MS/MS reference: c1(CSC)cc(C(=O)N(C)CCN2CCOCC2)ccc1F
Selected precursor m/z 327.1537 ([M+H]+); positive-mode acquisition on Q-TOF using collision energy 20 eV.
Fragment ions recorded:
Intense (> 30 %)	240.0860 [C12H15FNOS+]
Moderate (5–30 %)	242.0834 / 327.1544 [C16H24FN2O2S+]
